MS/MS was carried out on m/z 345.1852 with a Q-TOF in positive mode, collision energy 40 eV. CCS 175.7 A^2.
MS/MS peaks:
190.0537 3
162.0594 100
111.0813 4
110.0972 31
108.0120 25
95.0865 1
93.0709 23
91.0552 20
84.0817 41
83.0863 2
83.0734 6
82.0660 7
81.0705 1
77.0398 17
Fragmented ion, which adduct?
[M+H]+
Monoisotopic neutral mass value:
344.1770
Fragmentation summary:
162.0594 C6H12NO2S+, 110.0972 C7H12N+, 108.0120 C2H6NO2S+, 93.0709 C7H9+, 91.0552 C7H7+, 84.0817 C5H10N+, 82.0660 C5H8N+, 77.0398 C6H5+
Any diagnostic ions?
84.0817 = tetrahydropyridinium (piperidine type)
Which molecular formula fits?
C16H28N2O4S
rdbe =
4
Write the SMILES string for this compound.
CCOC1CC(NC(=O)C2CCN(S(C)(=O)=O)CC2)C12CCC2
